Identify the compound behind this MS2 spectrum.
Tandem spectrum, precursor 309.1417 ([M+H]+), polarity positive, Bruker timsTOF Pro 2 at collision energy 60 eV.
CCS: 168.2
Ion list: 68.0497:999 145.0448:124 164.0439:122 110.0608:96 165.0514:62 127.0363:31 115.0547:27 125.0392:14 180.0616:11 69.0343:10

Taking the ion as [M+H]+, the neutral mass is 309.1417 - 1.0073 = 308.1344 Da.
Formula: C16H18F2N2O2, +2.6 ppm, RDBE 8 (one of 32 candidates at 10 ppm).
Interpretation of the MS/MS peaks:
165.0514 C10H7F2+, loss of C6H12N2O2
164.0439 C10H6F2+, loss of C6H13N2O2
145.0448 C10H6F+, loss of C6H13FN2O2
127.0363 C7H5F2+, loss of C9H14N2O2
68.0497 C4H6N+, loss of C12H13F2NO2
Parts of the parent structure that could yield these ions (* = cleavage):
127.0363 *C(*)c1ccc(F)c(F)c1
With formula C16H18F2N2O2, the structure that explains the spectrum is Cc1noc(C)c1CN1CC(O)CC1c1ccc(F)c(F)c1.
